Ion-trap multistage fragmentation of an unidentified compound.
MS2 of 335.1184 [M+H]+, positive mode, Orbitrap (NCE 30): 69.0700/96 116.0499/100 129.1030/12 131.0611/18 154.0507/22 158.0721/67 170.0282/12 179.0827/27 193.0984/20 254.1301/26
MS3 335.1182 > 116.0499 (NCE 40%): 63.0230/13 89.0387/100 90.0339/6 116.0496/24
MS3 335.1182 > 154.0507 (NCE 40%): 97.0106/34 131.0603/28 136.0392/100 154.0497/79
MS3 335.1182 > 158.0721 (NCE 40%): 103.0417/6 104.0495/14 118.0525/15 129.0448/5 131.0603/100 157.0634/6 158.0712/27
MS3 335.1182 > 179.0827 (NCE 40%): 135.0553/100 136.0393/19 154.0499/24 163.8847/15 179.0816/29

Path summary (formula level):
C15H19N4O3S+ -(C6H11NO3S)-> C9H8N3+
Which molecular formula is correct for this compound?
C15H18N4O3S
Any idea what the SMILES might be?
CCC(C#N)(CC)c1nc(Cc2cccc(S(N)(=O)=O)c2)no1
